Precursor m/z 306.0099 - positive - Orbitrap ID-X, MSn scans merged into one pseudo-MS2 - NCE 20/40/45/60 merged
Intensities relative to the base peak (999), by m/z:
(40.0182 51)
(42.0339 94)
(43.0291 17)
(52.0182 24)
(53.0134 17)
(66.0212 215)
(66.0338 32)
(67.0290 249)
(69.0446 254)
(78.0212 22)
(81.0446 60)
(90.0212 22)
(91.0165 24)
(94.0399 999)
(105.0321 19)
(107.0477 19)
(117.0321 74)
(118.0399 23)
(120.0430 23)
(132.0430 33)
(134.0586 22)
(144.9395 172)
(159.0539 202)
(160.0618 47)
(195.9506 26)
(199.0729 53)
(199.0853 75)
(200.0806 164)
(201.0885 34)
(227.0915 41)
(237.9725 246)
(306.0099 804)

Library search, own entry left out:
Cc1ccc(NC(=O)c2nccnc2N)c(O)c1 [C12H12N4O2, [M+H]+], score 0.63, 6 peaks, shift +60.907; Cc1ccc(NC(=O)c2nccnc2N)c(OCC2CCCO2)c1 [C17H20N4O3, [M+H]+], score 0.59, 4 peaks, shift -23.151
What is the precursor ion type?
[M+H]+
Identify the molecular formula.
C10H8BrN7
Precursor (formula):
C10H9BrN7+
Class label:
Pyrimidines and pyrimidine derivatives
What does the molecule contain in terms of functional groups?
pyrazole; pyrimidine; aryl bromide
Connectivity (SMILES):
c1ccnn1-c1nc(N)c(Br)c(-n2cccn2)n1
Identify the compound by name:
Taminadenant
